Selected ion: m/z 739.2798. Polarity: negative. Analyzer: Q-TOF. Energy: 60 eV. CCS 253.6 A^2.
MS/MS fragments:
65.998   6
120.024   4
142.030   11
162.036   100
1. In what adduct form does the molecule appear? [2M-H]-
2. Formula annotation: C19H19FN4O3
3. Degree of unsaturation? 12
4. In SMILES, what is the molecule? CC1Cc2c(C(=O)NCc3cc(-c4ccccc4F)on3)n[nH]c2C(C)O1
